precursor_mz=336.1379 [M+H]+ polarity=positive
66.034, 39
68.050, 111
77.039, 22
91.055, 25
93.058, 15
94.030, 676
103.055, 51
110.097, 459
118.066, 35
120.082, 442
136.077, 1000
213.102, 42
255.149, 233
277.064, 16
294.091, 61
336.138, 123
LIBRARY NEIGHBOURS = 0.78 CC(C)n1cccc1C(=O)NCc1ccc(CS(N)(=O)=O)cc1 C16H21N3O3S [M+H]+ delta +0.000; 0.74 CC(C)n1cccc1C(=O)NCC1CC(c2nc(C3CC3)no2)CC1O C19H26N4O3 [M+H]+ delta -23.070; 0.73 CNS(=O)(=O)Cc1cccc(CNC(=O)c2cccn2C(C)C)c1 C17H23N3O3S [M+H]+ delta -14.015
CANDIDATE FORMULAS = C16H21N3O3S (+0.8 ppm), C11H24F2NO6P (-0.9 ppm), C16H21F4NS (-7.3 ppm), C10H21ClF3N5O2 (-8.8 ppm), C13H22ClF4NO2 (+9.3 ppm); 56 CHNOPSFCl formulas within 10 ppm
FORMULA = C16H21N3O3S
SMILES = CCc1ccc(NC(=O)c2cccn2C(C)C)cc1S(N)(=O)=O
INSTRUMENT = Bruker timsTOF Pro 2
COLLISION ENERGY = 20/40/60 eV combined
CCS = 185.1
